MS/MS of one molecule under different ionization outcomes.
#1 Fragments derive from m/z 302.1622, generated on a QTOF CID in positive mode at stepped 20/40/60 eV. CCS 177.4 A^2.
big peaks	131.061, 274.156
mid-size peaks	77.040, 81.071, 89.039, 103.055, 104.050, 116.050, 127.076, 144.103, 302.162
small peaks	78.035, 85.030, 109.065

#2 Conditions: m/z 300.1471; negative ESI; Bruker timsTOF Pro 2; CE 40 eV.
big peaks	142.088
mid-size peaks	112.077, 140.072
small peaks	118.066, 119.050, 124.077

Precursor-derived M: 301.1549 from 302.1622 as [M+H]+; 301.1544 from 300.1471 as [M-H]-.
Molecular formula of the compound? C15H19N5O2. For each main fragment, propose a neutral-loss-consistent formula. from the [M+H]+ precursor, 144.103 C7H14NO2+, 127.076 C7H11O2+, 116.050 C8H6N+, 104.050 C7H6N+, 77.040 C6H5+. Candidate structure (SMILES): O=C(CC1CCCOC1)NCc1ccc(-c2nnn[nH]2)cc1.
